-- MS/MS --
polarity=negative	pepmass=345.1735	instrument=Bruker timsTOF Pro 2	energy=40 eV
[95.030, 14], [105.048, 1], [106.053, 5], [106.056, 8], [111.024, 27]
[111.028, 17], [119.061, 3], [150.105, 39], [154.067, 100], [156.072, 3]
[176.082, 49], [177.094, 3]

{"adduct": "[M-H]-", "formula": "C18H23FN4O2", "smiles": "COc1cccc(F)c1C(C)NC(=O)N1CCCCC1c1cn[nH]c1"}
